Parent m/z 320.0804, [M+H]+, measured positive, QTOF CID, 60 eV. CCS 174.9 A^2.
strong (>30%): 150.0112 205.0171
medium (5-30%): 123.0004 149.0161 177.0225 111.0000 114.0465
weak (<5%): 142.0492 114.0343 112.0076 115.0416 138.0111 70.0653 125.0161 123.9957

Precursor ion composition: C15H15ClN3O3+. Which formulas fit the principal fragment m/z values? 205.0171 C10H6ClN2O+, 177.0225 C9H6ClN2+, 111.0000 C6H4Cl+. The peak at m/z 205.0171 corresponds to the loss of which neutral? C5H9NO2. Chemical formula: C15H14ClN3O3. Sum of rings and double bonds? 10. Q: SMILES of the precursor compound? N1(C(=O)c2cc(-c3ccc(Cl)cc3)n[nH]2)CCCC1C(=O)O. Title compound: (2R)-1-[3-(4-chlorophenyl)-1H-pyrazole-5-carbonyl]pyrrolidine-2-carboxylic acid.
